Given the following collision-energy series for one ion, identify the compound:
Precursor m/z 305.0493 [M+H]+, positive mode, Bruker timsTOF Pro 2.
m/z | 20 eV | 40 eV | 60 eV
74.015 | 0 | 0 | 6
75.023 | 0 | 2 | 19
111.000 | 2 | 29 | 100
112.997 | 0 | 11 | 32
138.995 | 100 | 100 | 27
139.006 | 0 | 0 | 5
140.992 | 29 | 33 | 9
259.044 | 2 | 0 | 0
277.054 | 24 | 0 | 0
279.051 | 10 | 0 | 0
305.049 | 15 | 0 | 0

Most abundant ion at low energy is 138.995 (C7H4ClO+); at high energy it is 111.000 (C6H4Cl+).
Fragments: 277.054 C14H11ClFN2O+, 138.995 C7H4ClO+, 111.000 C6H4Cl+, 75.023 C6H3+
Formula: C15H10ClFN2O2
Smiles: O=C1CN(C(=O)c2ccc(Cl)cc2)c2cccc(F)c2N1
